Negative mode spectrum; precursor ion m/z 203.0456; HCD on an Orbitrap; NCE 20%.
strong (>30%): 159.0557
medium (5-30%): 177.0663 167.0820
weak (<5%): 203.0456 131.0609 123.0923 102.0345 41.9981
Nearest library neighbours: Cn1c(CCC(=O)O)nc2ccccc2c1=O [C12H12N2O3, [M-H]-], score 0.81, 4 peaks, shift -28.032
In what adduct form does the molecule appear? [M-H]-
Which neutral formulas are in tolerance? C7H12ClF3O (0.0 ppm), C6H12F3O2P (+0.9 ppm), C8H10F2N2S (-2.0 ppm), C10H8N2O3 (-3.0 ppm); 6 CHNOPSFCl formulas within 5 ppm
What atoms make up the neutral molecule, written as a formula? C10H8N2O3
Annotated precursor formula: C10H7N2O3-
Interpreted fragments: 159.0557 C9H7N2O-, 131.0609 C8H7N2-
State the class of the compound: Organoheterocyclic compounds > Diazanaphthalenes
Enter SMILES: n1(CC(=O)O)cnc2ccccc2c1=O
